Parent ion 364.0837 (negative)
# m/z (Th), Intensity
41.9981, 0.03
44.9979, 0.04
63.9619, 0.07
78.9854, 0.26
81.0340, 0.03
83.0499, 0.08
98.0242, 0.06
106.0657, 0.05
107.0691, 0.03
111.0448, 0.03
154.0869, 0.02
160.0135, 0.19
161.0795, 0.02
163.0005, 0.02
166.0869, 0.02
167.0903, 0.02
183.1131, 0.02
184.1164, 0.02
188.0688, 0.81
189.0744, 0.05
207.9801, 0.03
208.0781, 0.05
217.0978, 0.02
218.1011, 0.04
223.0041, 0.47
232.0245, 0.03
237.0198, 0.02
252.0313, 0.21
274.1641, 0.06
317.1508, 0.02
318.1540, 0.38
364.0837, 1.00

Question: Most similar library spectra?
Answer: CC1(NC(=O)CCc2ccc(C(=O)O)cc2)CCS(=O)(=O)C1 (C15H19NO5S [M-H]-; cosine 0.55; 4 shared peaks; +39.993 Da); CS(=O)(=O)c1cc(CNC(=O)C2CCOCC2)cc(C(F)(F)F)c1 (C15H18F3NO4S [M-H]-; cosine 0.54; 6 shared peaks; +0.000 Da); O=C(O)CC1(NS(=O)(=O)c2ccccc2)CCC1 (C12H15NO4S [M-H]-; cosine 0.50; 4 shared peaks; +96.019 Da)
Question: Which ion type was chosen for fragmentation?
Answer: [M-H]-
Question: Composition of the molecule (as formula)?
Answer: C15H18F3NO4S
Question: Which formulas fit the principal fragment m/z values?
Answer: 252.0313 C9H9F3NO2S-; 232.0245 C9H8F2NO2S-; 188.0688 C9H9F3N-; 106.0657 C7H8N-; 98.0242 C4H4NO2-; 83.0499 C5H7O-; 78.9854 CH3O2S-; 63.9619 O2S-
Question: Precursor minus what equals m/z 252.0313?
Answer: C6H8O2
Question: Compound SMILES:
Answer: CS(=O)(=O)c1cc(CNC(=O)C2(O)CCCC2)cc(C(F)(F)F)c1
Question: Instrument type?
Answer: Orbitrap ID-X
Question: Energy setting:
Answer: merged NCE 20/45/60
